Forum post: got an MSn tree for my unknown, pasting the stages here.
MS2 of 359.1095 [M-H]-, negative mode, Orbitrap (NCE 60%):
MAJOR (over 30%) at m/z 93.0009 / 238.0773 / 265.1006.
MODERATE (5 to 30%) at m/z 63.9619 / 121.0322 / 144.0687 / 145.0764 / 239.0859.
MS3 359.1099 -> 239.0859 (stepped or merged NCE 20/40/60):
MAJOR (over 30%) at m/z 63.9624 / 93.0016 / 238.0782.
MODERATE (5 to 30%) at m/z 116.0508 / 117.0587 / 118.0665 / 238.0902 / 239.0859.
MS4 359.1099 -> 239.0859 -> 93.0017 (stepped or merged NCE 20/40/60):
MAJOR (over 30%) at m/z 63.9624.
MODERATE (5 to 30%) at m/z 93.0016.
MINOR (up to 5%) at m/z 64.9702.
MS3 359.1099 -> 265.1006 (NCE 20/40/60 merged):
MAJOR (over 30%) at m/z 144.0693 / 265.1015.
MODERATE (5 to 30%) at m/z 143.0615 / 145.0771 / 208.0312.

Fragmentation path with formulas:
C15H23N2O4S2- -(C4H8O2S)-> C11H15N2O2S- -(C9H10N2)-> C2H5O2S-
C15H23N2O4S2- -(C2H6O2S)-> C13H17N2O2S-
What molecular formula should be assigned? C15H24N2O4S2. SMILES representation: CCS(=O)(=O)N1CCc2ccc(NS(=O)(=O)CC(C)C)cc2C1.
